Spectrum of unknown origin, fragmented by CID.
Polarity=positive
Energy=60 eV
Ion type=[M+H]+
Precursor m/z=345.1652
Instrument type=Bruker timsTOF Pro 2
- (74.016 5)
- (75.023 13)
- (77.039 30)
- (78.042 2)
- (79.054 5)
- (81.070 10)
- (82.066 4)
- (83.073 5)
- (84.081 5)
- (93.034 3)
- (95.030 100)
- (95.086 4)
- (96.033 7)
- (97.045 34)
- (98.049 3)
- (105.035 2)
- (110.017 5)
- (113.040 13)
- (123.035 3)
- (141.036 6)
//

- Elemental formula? C16H25FN2O3S
- Structure, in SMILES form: COc1ccc(F)cc1S(=O)(=O)NC1CC(C)(C)NC(C)(C)C1
